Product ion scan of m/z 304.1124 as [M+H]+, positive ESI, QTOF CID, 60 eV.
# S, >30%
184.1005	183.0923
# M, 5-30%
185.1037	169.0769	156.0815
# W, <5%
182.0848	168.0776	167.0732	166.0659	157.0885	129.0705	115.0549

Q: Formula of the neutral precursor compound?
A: C15H17N3O2S
Q: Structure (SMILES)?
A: Nc1cncc(-c2cccc(CN3CCCS3(=O)=O)c2)c1
Q: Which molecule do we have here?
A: 2-{[3-(5-aminopyridin-3-yl)phenyl]methyl}-1lambda6,2-thiazolidine-1,1-dione
